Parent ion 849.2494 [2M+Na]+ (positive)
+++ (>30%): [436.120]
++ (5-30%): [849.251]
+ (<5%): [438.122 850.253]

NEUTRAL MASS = 413.1297
FORMULA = C22H23NO5S
INSTRUMENT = Bruker timsTOF Pro 2
COLLISION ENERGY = 20 eV
CCS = 281.8
